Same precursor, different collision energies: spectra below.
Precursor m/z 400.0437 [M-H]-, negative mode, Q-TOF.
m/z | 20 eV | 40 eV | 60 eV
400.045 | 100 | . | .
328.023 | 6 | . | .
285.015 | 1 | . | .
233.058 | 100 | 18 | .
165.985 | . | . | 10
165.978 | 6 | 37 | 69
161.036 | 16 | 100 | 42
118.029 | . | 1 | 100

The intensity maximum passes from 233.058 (C11H9N2O4-) at low energy to 118.029 (C7H4NO-) at high energy.
Composition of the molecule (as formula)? C18H15N3O4S2. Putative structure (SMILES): N(C(=O)c1cnc(-c2ccsc2)s1)c1ccc(C(=O)NCCC(=O)O)cc1.
